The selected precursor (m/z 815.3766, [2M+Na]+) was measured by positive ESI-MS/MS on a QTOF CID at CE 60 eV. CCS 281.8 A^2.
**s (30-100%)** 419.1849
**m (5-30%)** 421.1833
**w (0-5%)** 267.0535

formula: C17H28N6O3S
